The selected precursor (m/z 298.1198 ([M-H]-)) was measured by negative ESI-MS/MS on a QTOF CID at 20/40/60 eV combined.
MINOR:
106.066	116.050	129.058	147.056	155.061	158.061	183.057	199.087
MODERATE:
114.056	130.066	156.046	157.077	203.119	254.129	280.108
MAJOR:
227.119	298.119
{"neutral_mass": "299.1270", "fragments": "254.129 C15H16N3O-; 227.119 C14H15N2O-; 157.077 C10H9N2-; 156.046 C10H6NO-; 114.056 C5H8NO2-", "neutral_losses": "CO2 (carbon dioxide) to 254.129", "formula": "C16H17N3O3", "rdbe": "10", "smiles": "c1c(C(=O)N2CCCC2C(=O)O)cnn1-c1ccccc1C"}
